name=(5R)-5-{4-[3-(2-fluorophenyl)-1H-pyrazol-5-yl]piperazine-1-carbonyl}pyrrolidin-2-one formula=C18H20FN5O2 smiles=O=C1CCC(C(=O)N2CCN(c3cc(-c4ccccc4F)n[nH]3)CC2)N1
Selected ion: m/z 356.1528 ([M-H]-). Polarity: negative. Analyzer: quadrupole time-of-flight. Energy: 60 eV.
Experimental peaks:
strong (>30%): 176.0628 [C9H7FN3-] 202.0793 [C11H9FN3-]
medium (5-30%): 188.0624 [C10H7FN3-] 186.0473 [C10H5FN3-] 175.0559 82.0303 [C4H4NO-] 202.0419 95.0306 [C6H4F-] 109.0406 [C5H5N2O-]
weak (<5%): 161.0524 [C9H6FN2-] 201.0690 200.0631 [C11H7FN3-] 141.0454 [C9H5N2-] 156.0557 [C9H6N3-] 152.0506 153.0657 [C7H9N2O2-] 182.0724 [C11H8N3-] 127.0500 [C5H7N2O2-] 245.1203 [C13H14FN4-] 114.0349 [C8H4N-]
